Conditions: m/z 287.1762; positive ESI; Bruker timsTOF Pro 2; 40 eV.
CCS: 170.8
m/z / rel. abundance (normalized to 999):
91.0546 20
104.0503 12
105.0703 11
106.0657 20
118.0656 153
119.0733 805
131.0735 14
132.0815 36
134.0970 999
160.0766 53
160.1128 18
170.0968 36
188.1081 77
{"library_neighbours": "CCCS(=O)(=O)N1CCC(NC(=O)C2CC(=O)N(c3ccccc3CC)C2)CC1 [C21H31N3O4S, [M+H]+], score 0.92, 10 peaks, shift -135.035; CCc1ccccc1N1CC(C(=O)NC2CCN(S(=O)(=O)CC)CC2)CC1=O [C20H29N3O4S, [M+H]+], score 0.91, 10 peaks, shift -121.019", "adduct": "[M+H]+", "formula": "C17H22N2O2", "precursor_ion": "C17H23N2O2+", "smiles": "C(=O)(NC1CC1C)C1CC(=O)N(c2ccccc2CC)C1"}
